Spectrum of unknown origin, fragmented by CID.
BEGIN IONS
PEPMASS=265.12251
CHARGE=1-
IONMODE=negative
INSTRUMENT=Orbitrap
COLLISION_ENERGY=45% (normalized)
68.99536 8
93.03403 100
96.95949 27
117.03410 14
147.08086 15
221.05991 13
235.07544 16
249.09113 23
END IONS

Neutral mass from [M-H]-: 265.12251 + 1.0073 = 266.1298 Da.
Candidate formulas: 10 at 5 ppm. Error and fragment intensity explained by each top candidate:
C8H16F2N6O2 -1.9 ppm, 77%
C11H15FN6O +2.4 ppm, 60%
C18H18O2 -3.4 ppm, 84%
C9H20FN4O2P -3.8 ppm, 77%
The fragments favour C18H18O2 (-3.4 ppm; RDBE 10).
Taking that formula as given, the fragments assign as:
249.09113 C17H13O2-, loss of CH4
235.07544 C16H11O2-, loss of C2H6
117.03410 C8H5O-, loss of C10H12O
93.03403 C6H5O-, loss of C12H12O
Interpreted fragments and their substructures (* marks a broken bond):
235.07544 *C=C(C(=C*)c1ccc(O)cc1)c1ccc(O)cc1
Superclass/class: Phenylpropanoids and polyketides > Stilbenes
The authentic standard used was dienestrol, C18H18O2, SMILES CC=C(C(=CC)c1ccc(O)cc1)c1ccc(O)cc1.
